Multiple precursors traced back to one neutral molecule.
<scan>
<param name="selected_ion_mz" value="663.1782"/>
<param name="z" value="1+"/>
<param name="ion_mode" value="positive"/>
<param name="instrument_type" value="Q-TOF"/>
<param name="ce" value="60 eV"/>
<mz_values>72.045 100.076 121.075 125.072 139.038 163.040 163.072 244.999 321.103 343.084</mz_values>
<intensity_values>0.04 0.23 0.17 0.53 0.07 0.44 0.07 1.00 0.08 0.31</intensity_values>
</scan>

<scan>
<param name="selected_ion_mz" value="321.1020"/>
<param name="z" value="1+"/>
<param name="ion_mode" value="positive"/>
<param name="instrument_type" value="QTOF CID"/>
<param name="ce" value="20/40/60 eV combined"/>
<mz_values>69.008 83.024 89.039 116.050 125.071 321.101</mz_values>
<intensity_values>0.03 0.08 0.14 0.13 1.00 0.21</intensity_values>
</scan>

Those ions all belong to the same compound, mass 320.0945 from 663.1782 as [2M+Na]+, 320.0947 from 321.1020 as [M+H]+.
- What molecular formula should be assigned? C14H16N4O3S
- Assign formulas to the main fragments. from the [M+H]+ precursor, 125.071 C6H9N2O+; 116.050 C8H6N+; 89.039 C7H5+; 83.024 C3H3N2O+
- Give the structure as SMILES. Cc1cccc(S(=O)(=O)Nc2nnc(CC(C)C)o2)c1C#N
